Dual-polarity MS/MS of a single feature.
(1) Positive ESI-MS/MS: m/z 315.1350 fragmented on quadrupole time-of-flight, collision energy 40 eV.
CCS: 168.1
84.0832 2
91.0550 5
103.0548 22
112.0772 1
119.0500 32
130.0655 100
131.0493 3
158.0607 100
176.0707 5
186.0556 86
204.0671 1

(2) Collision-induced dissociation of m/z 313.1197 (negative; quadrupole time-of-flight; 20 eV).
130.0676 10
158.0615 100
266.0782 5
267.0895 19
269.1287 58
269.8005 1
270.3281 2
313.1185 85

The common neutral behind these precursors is 314.1277 from 315.1350 as [M+H]+, 314.1270 from 313.1197 as [M-H]-.
Q: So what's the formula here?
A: C17H18N2O4
Q: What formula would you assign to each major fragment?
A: from the [M-H]- precursor, 269.1287 C16H17N2O2-; 267.0895 C16H13NO3-; 158.0615 C10H8NO-; 130.0676 C9H8N-
Q: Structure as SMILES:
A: Cc1ccc(-c2ocnc2C(=O)N2CCCC(C(=O)O)C2)cc1
